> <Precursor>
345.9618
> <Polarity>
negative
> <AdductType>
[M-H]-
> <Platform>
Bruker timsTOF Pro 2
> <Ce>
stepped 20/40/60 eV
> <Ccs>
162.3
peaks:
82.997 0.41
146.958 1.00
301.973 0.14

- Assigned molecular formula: C12H10ClNO5S2
- Elemental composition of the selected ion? C12H9ClNO5S2-
- What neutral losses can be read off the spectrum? CO2 (carbon dioxide) to 301.973
- Structure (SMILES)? Cc1cc(Cl)cc(NS(=O)(=O)c2csc(C(=O)O)c2)c1O
